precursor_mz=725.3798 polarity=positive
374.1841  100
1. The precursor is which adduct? [2M+Na]+
2. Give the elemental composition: C21H25N3O2
3. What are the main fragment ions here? 374.1841 C21H25N3NaO2+
4. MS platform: Bruker timsTOF Pro 2
5. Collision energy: 20 eV
6. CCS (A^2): 265.6
